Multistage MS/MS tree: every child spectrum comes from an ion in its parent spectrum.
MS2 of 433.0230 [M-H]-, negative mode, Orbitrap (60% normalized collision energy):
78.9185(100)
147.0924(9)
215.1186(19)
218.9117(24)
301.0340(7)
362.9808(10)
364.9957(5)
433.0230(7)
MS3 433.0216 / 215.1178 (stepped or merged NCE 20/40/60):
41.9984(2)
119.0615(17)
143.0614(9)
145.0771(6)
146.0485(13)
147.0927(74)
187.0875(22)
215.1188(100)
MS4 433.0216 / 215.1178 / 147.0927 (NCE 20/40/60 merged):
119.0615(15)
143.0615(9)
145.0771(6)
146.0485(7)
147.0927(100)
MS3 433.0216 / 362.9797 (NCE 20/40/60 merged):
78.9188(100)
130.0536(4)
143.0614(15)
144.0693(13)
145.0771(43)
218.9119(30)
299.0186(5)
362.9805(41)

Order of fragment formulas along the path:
C19H18BrN2O3S-, minus C6H3BrO2S gives C13H15N2O-, minus C4H4O gives C9H11N2-
C19H18BrN2O3S-, minus C4H6O gives C15H12BrN2O2S-
Assigned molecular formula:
C19H19BrN2O3S
Structure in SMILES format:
C1(C(=O)N2CCCc3ccc(NS(=O)(=O)c4ccc(Br)cc4)cc32)CC1
